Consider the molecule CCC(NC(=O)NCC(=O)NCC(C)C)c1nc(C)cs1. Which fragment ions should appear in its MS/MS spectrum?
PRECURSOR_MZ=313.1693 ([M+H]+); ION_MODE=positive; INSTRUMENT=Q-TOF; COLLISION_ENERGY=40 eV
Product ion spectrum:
strong (>30%): 140.0539
medium (5-30%): 112.0225 142.0503 74.0968
weak (<5%): 131.1187 73.0112 183.0594
